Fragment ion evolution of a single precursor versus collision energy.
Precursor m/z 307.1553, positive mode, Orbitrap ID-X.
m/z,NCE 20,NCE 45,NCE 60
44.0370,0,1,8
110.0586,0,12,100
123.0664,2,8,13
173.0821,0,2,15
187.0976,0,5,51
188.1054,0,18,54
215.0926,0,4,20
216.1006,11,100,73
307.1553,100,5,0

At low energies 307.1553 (C18H19N4O+) dominates the spectrum; 110.0586 (C4H6N4+) does so at high energies.
ADDUCT	[M+H]+
FRAGMENTS	216.1006 C11H12N4O+; 215.0926 C11H11N4O+; 188.1054 C10H12N4+; 187.0976 C10H11N4+; 123.0664 C5H7N4+; 110.0586 C4H6N4+
FORMULA	C18H18N4O
SMILES	Nc1ncc(Cc2ccc(OCc3ccccc3)cc2)c(N)n1
